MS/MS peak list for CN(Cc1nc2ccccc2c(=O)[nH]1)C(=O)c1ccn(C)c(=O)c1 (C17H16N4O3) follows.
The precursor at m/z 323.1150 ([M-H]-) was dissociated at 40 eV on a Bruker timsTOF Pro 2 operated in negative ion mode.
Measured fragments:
(108.045 8) C6H6NO-
(144.032 11) C8H4N2O-
(145.041 38) C8H5N2O-
(158.049 6) C9H6N2O-
(159.057 100) C9H7N2O-
(172.051 62) C9H6N3O-
(186.067 29) C10H8N3O-
(199.039 11)
(214.062 6) C11H8N3O2-
(250.061 4)
(251.069 7)
(264.076 3)
(266.093 21)
(293.068 6) C15H9N4O3-
(307.083 11) C16H11N4O3-
(323.116 9) C17H15N4O3-
Ion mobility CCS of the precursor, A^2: 179.8
